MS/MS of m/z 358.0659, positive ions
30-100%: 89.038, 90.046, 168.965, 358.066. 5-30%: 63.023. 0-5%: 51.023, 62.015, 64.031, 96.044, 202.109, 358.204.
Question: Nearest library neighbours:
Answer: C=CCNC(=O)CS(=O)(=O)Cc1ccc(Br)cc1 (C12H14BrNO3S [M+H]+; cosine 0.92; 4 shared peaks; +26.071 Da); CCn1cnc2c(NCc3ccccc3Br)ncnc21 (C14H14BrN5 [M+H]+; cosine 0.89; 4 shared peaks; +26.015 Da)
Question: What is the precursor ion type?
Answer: [M+H]+
Question: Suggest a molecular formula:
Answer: C16H16BrN5
Question: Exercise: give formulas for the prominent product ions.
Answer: 202.109 C10H12N5+, 168.965 C7H6Br+, 90.046 C7H6+, 89.038 C7H5+
Question: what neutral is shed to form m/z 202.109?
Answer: C6H5Br
Question: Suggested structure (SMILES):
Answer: c1(C)cc(C)n(-c2ccnc(NCc3ccc(Br)cc3)n2)n1
Question: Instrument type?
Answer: Orbitrap ID-X, MSn scans merged into one pseudo-MS2
Question: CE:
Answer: stepped or merged NCE 20/40/45/60
